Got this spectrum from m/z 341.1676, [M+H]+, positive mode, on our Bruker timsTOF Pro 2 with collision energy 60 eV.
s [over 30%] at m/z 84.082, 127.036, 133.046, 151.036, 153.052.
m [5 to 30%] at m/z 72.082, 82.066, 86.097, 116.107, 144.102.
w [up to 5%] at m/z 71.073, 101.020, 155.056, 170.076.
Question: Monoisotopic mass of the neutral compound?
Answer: 340.1598
Question: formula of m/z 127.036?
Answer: C7H5F2+
Question: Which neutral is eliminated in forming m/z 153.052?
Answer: C8H16N2O3
Question: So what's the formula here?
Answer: C17H22F2N2O3
Question: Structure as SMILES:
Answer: COCC(=O)NC(C(=O)NC1CC1c1ccc(F)cc1F)C(C)C
